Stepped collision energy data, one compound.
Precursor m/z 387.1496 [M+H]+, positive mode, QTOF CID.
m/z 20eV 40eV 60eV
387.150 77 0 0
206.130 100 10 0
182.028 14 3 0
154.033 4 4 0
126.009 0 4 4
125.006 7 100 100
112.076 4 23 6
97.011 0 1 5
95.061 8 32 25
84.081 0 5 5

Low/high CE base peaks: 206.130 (C11H16N3O+) / 125.006 (C6H5OS+).
Question: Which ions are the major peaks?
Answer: 206.130 C11H16N3O+, 182.028 C8H8NO2S+, 125.006 C6H5OS+, 112.076 C6H10NO+, 95.061 C5H7N2+
Question: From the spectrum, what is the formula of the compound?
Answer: C19H22N4O3S
Question: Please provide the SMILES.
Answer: C1CC(C(=O)Nc2ccncc2)CCN1C(=O)CNC(=O)c1ccc(C)s1
Question: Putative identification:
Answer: 1-{2-[(5-methylthiophen-2-yl)formamido]acetyl}-N-(pyridin-4-yl)piperidine-4-carboxamide
